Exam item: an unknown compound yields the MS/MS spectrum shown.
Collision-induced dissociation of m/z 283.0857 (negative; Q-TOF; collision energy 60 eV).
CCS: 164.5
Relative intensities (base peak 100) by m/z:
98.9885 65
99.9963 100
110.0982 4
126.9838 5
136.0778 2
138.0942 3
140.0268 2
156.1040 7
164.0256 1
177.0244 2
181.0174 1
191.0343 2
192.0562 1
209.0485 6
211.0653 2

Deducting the [M-H]- adduct from the precursor gives 283.0857 + 1.0073 = 284.0930 Da.
Accurate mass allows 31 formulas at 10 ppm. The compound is C13H17ClN2O3 (+0.7 ppm, 6 rings plus double bonds).
Assigned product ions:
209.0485 C10H10ClN2O-, loss of C3H6O2 (methyl acetate or propionic acid)
156.1040 C8H14NO2-, loss of C5H2ClNO
126.9838 C5H2ClNO-, loss of C8H14NO2
99.9963 C4H3ClN-, loss of C9H13NO3
98.9885 C4H2ClN-, loss of C9H14NO3
Fragments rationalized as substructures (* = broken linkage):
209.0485 *C1CCCCN1C(=O)c1cc(Cl)c[nH]1
156.1040 *N1CCCCC1CCC(=O)O
126.9838 *C(=O)c1cc(Cl)c[nH]1
99.9963 *c1cc(Cl)c[nH]1
It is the C13H17ClN2O3 compound drawn as O=C(O)CCC1CCCCN1C(=O)c1cc(Cl)c[nH]1.
